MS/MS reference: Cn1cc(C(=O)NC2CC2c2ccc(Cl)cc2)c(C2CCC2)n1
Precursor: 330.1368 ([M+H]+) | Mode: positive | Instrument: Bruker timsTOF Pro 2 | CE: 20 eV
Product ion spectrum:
0-5% | 135.055	135.092
5-30% | 151.031	302.105
30-100% | 163.087	330.137
